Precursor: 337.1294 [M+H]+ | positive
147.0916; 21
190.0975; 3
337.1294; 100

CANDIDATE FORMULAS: C18H16N4O3 (-0.3 ppm), C9H18FN8O3P (-0.7 ppm), C12H17N8O2P (+2.7 ppm), C17H20O7 (+3.6 ppm), C14H25Cl2F3O (-4.0 ppm); 34 CHNOPSFCl formulas within 5 ppm
FORMULA: C18H16N4O3
SMILES: Cc1ccn2c(C(=O)NN=Cc3ccc4c(c3)OCO4)c(C)nc2c1
INSTRUMENT: Orbitrap ID-X
COLLISION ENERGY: 20% (normalized)
